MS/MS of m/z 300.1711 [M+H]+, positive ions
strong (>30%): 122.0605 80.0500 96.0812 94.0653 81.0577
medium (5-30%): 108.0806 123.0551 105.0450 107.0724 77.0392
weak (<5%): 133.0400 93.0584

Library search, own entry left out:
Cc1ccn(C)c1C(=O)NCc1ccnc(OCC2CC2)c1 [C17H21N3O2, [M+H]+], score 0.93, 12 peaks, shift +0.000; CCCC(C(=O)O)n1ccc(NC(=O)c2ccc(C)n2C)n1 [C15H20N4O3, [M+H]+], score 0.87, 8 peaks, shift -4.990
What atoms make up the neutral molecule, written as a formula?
C17H21N3O2
Parent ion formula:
C17H22N3O2+
Please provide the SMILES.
C1(COc2cc(CNC(=O)c3ccc(C)n3C)ccn2)CC1
Name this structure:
N-{[2-(cyclopropylmethoxy)pyridin-4-yl]methyl}-1,5-dimethyl-1H-pyrrole-2-carboxamide
Instrument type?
Bruker timsTOF Pro 2
CE:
60 eV
Collision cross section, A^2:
175.9
